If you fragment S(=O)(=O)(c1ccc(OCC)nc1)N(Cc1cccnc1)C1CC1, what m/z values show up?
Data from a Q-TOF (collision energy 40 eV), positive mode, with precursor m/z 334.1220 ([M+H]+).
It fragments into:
79.0416:9[C5H5N+] 92.0497:8[C6H6N+] 93.0577:12[C6H7N+] 106.0527:4[C6H6N2+] 106.0657:18[C7H8N+] 119.0608:5[C7H7N2+] 120.0813:18 132.0723:4 133.0766:100[C8H9N2+] 141.9963:3[C5H4NO2S+] 147.0923:8[C9H11N2+] 148.0999:7[C9H12N2+]
CCS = 182.2
